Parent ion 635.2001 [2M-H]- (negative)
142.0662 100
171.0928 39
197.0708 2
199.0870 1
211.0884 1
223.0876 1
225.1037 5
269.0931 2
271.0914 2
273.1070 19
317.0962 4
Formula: C16H18N2O3S
Fragments: 317.0962 C16H17N2O3S-; 273.1070 C15H17N2OS-; 225.1037 C14H13N2O-; 171.0928 C11H11N2-; 142.0662 C10H8N-
Smiles: CSCCC(NC(=O)c1cc(C)nc2ccccc12)C(=O)O
Instrument: Bruker timsTOF Pro 2
Collision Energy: 60 eV
Ccs: 247.7
